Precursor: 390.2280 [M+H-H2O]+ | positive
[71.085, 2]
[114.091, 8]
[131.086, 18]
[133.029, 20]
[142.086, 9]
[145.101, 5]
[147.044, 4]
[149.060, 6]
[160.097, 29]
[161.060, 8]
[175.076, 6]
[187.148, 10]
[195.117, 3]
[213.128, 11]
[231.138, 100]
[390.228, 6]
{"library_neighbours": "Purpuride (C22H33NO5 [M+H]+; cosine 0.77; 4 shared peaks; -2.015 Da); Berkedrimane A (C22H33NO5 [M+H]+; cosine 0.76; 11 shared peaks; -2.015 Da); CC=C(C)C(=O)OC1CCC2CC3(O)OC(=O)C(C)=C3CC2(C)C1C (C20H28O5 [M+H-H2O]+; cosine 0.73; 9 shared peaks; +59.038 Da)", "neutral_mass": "407.2308", "formula": "C22H33NO6", "fragments": "231.138 C15H19O2+; 213.128 C15H17O+; 160.097 C7H14NO3+; 133.029 C8H5O2+; 131.086 C10H11+", "class": "Naphthofurans", "np_class": "Terpenoids; Sesquiterpenoids", "smiles": "CC(=O)NC(C(=O)OC1CCC(C)(C)C2CC=C3C(=O)OCC3(O)C12C)C(C)C", "name": "Berkedrimane B", "reported_from": "Penicillium solitum", "instrument": "Orbitrap ID-X", "collision_energy": "NCE 15%"}
